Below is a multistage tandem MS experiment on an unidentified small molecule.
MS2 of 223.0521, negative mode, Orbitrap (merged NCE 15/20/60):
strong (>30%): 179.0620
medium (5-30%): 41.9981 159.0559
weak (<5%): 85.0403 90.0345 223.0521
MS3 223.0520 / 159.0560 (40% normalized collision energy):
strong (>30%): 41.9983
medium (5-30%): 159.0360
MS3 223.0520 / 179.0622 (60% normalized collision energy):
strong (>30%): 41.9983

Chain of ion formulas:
C10H8FN2O3-, minus CHFO2 gives C9H7N2O-
C10H8FN2O3-, minus CO2 gives C9H8FN2O-
1. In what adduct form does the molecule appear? [M-H]-
2. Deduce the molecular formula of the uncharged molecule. C10H9FN2O3
3. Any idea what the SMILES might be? N1CCN(c2ccc(F)c(C(=O)O)c2)C1=O
